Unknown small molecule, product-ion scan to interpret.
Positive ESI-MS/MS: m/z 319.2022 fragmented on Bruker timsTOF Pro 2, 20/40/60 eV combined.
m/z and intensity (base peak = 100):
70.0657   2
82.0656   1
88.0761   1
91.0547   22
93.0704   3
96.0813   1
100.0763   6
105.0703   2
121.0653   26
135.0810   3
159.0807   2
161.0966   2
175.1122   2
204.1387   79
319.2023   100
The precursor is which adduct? [M+H]+. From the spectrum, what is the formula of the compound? C18H26N2O3. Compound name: 2-{2-[(2-methoxyphenyl)methyl]pyrrolidin-1-yl}-1-(morpholin-4-yl)ethan-1-one. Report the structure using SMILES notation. COc1ccccc1CC1CCCN1CC(=O)N1CCOCC1.
